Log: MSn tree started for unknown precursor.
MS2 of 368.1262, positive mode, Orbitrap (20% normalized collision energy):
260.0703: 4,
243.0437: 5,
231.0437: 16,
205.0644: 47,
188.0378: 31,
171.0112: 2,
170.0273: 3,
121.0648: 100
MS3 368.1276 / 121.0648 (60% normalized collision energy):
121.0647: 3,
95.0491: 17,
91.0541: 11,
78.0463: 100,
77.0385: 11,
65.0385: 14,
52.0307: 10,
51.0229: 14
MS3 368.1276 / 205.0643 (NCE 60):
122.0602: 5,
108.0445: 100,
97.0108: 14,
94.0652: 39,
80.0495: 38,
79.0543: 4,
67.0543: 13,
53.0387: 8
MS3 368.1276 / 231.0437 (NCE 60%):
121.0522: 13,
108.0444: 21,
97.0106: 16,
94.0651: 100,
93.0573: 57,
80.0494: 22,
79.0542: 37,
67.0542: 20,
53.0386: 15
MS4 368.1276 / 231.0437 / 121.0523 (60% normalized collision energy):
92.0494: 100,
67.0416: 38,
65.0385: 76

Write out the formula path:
C16H22N3O5S+, minus C8H13N3O4S gives C8H9O+
C16H22N3O5S+, minus C9H9NO2 gives C7H13N2O3S+
C16H22N3O5S+, minus C8H11NO gives C8H11N2O4S+, minus CH4NO3S gives C7H7NO+
Adduct	[M+H]+
Formula	C16H21N3O5S
Smiles	COc1ccc(CNC(=O)N2CC3(C2)C(C(N)=O)CCS3(=O)=O)cc1
Name	N2-[(4-methoxyphenyl)methyl]-5,5-dioxo-5lambda6-thia-2-azaspiro[3.4]octane-2,8-dicarboxamide
